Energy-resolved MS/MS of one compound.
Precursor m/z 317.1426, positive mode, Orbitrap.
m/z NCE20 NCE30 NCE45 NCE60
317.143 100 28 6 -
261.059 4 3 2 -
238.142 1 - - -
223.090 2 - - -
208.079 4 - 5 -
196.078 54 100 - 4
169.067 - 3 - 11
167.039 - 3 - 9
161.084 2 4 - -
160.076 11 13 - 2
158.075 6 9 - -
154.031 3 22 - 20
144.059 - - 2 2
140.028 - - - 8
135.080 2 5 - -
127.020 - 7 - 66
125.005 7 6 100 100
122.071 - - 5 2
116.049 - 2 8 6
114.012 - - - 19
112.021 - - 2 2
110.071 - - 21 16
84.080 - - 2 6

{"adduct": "[M+H]+", "fragments": "154.031 C5H6N4S+", "formula": "C16H20N4OS", "smiles": "CCCCc1nnc2sc(COc3ccc(C)c(C)c3)nn12", "name": "3-butyl-6-[(3,4-dimethylphenoxy)methyl][1,2,4]triazolo[3,4-b][1,3,4]thiadiazole"}
